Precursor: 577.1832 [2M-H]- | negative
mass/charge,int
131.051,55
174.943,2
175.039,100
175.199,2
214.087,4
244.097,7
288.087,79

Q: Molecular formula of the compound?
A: C15H15NO5
Q: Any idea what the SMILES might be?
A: Cc1c(C(=O)N2CCOCC2C(=O)O)oc2ccccc12
Q: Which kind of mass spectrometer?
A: Bruker timsTOF Pro 2
Q: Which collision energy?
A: 40 eV
Q: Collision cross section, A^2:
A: 226.2
